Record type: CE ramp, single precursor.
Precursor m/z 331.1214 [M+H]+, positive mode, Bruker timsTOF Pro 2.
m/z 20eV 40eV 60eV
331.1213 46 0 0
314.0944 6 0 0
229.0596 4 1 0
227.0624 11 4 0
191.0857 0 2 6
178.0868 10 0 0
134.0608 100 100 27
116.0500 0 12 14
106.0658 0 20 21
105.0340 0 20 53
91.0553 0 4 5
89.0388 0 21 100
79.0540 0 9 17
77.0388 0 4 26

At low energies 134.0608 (C8H8NO+) dominates the spectrum; 89.0388 (C7H5+) does so at high energies.
fragments	134.0608 C8H8NO+, 116.0500 C8H6N+, 106.0658 C7H8N+, 105.0340 C7H5O+, 89.0388 C7H5+, 79.0540 C6H7+, 77.0388 C6H5+
formula	C18H19ClN2O2
smiles	NCc1ccc(C(=O)N2CCOC(c3ccccc3Cl)C2)cc1
